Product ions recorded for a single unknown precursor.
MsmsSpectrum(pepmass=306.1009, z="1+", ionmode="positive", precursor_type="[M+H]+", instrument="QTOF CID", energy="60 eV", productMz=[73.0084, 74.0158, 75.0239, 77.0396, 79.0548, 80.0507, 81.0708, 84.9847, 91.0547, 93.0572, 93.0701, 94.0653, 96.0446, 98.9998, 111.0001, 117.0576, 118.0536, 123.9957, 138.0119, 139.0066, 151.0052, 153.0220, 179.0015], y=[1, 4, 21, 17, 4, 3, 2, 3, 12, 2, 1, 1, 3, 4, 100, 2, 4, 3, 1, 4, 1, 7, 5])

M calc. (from [M+H]+): 306.1009 - 1.0073 = 305.0936 Da
50 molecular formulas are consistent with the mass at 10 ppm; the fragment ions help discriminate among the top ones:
C10H13F2N5O4 +0.2 ppm, 98%
C15H16ClN3O2 +1.7 ppm, 100%
C14H16N3O3P +2.3 ppm, 100%
C13H12FN5O3 +4.0 ppm, 99%
C10H17Cl2N7 +4.5 ppm, 98%
The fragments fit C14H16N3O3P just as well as C15H16ClN3O2, but the true formula is C15H16ClN3O2 (+1.7 ppm, RDBE 9).
Here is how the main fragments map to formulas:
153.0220 C7H6ClN2+, loss of C8H11NO2
111.0001 C6H4Cl+, loss of C9H13N3O2
91.0547 C7H7+, loss of C8H10ClN3O2
77.0396 C6H5+, loss of C9H12ClN3O2; phenyl
75.0239 C6H3+, loss of C9H14ClN3O2
Which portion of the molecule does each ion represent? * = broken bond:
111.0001 *c1cccc(Cl)c1
77.0396 *c1cccc(*)c1
75.0239 *c1cccc(*)c1
The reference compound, Clc1cccc(-c2noc(NC3CCOC3C3CC3)n2)c1, has the formula C15H16ClN3O2.
